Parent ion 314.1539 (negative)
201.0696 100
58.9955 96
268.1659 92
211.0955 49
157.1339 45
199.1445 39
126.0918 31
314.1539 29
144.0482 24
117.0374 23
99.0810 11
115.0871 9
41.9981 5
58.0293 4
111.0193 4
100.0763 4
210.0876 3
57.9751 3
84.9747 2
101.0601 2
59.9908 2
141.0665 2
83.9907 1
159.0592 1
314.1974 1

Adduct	[M-H]-
Candidate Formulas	C14H25N3O3S (-1.5 ppm), C14H22F5NO (-3.1 ppm), C15H26NO4P (+3.9 ppm), C14H28ClF2NS (+4.0 ppm); 16 CHNOPSFCl formulas within 5 ppm
Formula	C14H25N3O3S
Precursor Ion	C14H24N3O3S-
Fragments	268.1659 C13H22N3O3-, 201.0696 C8H13N2O2S-, 58.9955 C2H3S-
Smiles	CC(=O)NCCCNC(=O)C1CSCN1C(=O)C(C)(C)C
Instrument	Orbitrap ID-X
Collision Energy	merged NCE 20/30/60
